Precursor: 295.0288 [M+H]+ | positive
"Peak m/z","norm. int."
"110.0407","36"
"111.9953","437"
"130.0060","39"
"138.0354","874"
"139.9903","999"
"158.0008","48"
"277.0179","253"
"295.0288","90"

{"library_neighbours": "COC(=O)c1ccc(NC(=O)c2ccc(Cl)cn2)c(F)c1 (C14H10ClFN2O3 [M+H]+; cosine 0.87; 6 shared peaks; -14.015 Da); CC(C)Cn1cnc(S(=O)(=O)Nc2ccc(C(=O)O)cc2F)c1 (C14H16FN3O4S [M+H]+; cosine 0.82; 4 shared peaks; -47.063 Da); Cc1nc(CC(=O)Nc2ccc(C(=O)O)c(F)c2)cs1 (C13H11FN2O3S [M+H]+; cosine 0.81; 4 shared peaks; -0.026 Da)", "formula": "C13H8ClFN2O3", "smiles": "O=C(O)c1ccc(F)c(NC(=O)c2ccc(Cl)cn2)c1", "instrument": "Bruker timsTOF Pro 2", "collision_energy": "20 eV", "ccs": "167.5"}
